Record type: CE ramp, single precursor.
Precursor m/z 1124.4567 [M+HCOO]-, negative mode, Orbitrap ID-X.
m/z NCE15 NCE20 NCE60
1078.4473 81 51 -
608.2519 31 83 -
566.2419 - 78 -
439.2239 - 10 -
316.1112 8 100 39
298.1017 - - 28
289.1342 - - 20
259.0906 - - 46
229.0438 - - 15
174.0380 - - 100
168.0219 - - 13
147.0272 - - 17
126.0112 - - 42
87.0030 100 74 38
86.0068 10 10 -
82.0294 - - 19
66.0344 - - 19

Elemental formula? C57H70ClN7O10S. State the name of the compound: MZP-55. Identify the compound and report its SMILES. CC(=O)N1c2ccc(-c3ccc(C(=O)NCCOCCOCCOCCOCC(=O)NC(C(=O)N4CC(O)CC4C(=O)NCc4ccc(-c5scnc5C)cc4)C(C)(C)C)cc3)cc2C(Nc2ccc(Cl)cc2)CC1C.
